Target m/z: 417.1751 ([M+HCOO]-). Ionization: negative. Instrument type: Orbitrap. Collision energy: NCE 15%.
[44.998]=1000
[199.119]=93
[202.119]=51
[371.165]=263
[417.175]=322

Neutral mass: 372.1773. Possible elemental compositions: C15H34ClN2O2PS (+0.5 ppm), C17H23F3N4O2 (-1.1 ppm), C19H27ClF2N2O (-3.0 ppm), C21H31Cl2F (-4.8 ppm); 37 CHNOPSFCl formulas within 5 ppm. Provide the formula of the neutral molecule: C17H23F3N4O2. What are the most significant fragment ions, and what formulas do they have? 199.119 C8H15N4O2-. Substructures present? urea; benzene ring; piperidine; trifluoromethyl. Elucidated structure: NC(=O)NCC1CCCN(C(=O)NCCc2ccccc2C(F)(F)F)C1.
